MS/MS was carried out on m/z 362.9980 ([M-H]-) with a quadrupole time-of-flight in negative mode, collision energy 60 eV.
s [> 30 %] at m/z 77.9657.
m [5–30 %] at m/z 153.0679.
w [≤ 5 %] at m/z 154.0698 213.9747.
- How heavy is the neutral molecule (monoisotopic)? 364.0051
- Formula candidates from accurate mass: C13H14Cl2N2O4S (+0.4 ppm), C16H13Cl2F3S (-3.9 ppm), C12H2F6N4O3 (+6.0 ppm), C9H9ClF4N4O3S (+9.0 ppm), C15H7F6O2P (-9.6 ppm); 165 CHNOPSFCl formulas within 10 ppm
- Deduce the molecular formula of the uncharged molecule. C13H14Cl2N2O4S
- Deduce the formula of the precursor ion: C13H13Cl2N2O4S-
- How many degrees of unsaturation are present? 7
- Deduced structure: CC(C)N1C(=O)CC(NS(=O)(=O)c2c(Cl)cccc2Cl)C1=O
